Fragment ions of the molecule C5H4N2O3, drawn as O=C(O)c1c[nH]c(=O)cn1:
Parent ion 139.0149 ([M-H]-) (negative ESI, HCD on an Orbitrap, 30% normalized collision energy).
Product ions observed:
41.998   2 <CNO->; 67.030   12 <C3H3N2->; 68.014   3; 95.025   100 <C4H3N2O->; 139.015   5 <C5H3N2O3->
